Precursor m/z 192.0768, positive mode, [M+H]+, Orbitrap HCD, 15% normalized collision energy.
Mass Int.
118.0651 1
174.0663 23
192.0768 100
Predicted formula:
C9H9N3O2
Proposed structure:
c1(-c2cc(C(=O)O)[nH]n2)ccn(C)c1
